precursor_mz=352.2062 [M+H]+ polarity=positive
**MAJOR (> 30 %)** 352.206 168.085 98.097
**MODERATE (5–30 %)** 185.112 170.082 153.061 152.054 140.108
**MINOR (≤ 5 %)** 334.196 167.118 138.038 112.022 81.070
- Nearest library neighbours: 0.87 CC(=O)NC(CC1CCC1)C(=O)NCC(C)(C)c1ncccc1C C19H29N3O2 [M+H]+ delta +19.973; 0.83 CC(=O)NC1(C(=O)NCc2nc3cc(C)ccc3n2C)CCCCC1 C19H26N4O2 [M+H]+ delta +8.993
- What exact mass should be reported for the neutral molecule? 351.1980
- Predicted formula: C18H29N3O2S
- Connectivity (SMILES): CC(=O)NC(CC1CCC1)C(=O)NC(C)c1nc(C(C)(C)C)cs1
- MS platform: Bruker timsTOF Pro 2
- Which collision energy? stepped 20/40/60 eV
- Collision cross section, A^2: 185.3
